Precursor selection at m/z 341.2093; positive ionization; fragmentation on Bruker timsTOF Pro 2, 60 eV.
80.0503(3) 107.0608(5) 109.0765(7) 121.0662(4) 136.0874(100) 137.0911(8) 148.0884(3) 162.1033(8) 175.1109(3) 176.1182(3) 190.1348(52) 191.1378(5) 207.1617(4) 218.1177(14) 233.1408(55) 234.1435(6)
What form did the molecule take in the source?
[M+H]+
Formula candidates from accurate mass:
C20H27F3O (+1.8 ppm), C18H24N6O (+2.5 ppm), C16H34FO2PS (+5.6 ppm), C13H30FN4O3P (-5.7 ppm), C15H30F2N2O2S (+7.1 ppm); 33 CHNOPSFCl formulas within 10 ppm
Top-ranked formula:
C18H24N6O
Propose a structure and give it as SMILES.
CCc1cc(N2CCC(NC(=O)NCc3ccncc3)CC2)ncn1
Identity:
3-[1-(6-ethylpyrimidin-4-yl)piperidin-4-yl]-1-[(pyridin-4-yl)methyl]urea
